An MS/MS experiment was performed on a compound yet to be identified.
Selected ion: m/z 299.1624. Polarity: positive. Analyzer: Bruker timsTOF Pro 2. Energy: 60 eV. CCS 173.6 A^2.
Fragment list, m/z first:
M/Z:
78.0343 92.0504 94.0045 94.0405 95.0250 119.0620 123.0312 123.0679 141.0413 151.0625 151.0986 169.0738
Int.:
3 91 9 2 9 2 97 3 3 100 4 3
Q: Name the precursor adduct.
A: [M+H]+
Q: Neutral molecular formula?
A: C15H18N6O
Q: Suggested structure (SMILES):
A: O=C(c1nc2n(n1)CCCN2)N(Cc1cccnc1)C1CC1
Q: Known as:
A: N-cyclopropyl-N-[(pyridin-3-yl)methyl]-4H,5H,6H,7H-[1,2,4]triazolo[1,5-a]pyrimidine-2-carboxamide
